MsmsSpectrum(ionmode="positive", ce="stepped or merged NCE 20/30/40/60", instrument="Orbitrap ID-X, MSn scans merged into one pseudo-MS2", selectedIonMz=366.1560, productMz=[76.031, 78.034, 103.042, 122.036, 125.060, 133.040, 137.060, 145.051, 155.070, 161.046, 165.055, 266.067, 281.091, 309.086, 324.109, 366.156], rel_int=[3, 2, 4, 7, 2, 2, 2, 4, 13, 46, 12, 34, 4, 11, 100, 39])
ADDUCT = [M+H]+
FORMULA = C19H19N5O3
SMILES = c1cc(-c2noc(-c3cc(OC)cc(OC)c3)n2)cc2c1nnn2C(C)C
NAME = 6-[5-(3,5-DIMETHOXYPHENYL)-1,2,4-OXADIAZOL-3-YL]-1-(PROPAN-2-YL)-1H-1,2,3-BENZOTRIAZOLE
